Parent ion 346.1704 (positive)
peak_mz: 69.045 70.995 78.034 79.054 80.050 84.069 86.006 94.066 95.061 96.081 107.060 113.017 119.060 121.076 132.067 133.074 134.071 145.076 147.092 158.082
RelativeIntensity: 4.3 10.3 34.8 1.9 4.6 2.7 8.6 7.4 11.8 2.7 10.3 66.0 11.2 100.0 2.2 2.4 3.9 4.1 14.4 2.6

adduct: [M+H]+
neutral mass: 345.1623
candidate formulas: C17H23N5OS (+2.3 ppm), C19H24ClN3O (+6.8 ppm), C10H28N5O4PS (+9.2 ppm); 45 CHNOPSFCl formulas within 10 ppm
formula: C17H23N5OS
rdbe: 9
smiles: CC(C)C(=O)Nc1nc(CN2CCN(c3ccccn3)CC2)cs1
instrument: Bruker timsTOF Pro 2
collision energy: 60 eV
ccs: 187.2
